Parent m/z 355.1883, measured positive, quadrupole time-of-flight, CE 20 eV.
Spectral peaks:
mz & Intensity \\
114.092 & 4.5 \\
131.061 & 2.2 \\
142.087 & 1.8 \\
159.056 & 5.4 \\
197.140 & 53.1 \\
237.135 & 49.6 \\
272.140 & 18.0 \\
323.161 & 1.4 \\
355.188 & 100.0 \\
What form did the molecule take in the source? [M+H]+. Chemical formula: C18H22N6O2. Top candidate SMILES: COC1CC(Cn2ccc(N)n2)N(C(=O)Cn2cc3ccccc3n2)C1.
